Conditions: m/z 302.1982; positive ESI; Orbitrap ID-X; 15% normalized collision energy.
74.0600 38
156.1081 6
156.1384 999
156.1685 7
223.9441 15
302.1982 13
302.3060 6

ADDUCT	[M+H]+
FORMULA	C16H23N5O
GROUPS	alcohol, tertiary amine, benzene ring
SMILES	OCCN(Cc1nnnn1-c1ccccc1)C1CCCCC1
NAME	2-{cyclohexyl[(1-phenyl-1H-1,2,3,4-tetrazol-5-yl)methyl]amino}ethan-1-ol
